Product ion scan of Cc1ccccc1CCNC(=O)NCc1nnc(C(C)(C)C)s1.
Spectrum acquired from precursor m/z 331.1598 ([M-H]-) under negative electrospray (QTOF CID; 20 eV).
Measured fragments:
- Intense, 30-100%: 331.1606 [C17H23N4OS-], 213.0822 [C8H13N4OS-]
- Moderate, 5-30%: 116.0532
- Faint, 0-5%: 254.1677, 189.1038 [C11H13N2O-], 143.0645 [C6H11N2S-], 87.0026 [C2H3N2S-]
